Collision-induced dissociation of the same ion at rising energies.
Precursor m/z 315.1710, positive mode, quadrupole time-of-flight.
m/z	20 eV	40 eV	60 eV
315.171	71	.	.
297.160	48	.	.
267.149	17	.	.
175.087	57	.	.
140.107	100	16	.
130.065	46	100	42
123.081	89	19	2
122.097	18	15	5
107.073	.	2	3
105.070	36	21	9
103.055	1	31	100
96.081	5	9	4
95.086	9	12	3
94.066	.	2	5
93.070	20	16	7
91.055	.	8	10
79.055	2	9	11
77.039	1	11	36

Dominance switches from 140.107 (C8H14NO+) to 103.055 (C8H7+) across the collision energy range.
{"adduct": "[M+H]+", "formula": "C18H22N2O3", "smiles": "C(#N)Cc1ccccc1CC(=O)NC1CC(O)C12CCOCC2", "name": "2-[2-(cyanomethyl)phenyl]-N-[(1R,3R)-3-hydroxy-7-oxaspiro[3.5]nonan-1-yl]acetamide"}
